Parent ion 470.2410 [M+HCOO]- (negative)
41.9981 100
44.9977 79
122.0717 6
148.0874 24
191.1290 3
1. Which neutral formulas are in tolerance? C23H31N5O3 (+0.3 ppm), C18H32ClN9O (+2.3 ppm), C22H35NO7 (+3.4 ppm); 28 CHNOPSFCl formulas within 5 ppm
2. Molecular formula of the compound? C23H31N5O3
3. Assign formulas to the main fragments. 148.0874 C8H10N3-; 122.0717 C6H8N3-; 41.9981 CNO-
4. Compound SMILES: n1nc(N2CCN(C(=O)CC(C)Cc3ccccc3OC)CC2)c(C(N)=O)c(C)c1C
5. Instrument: Orbitrap ID-X
6. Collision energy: NCE 60%
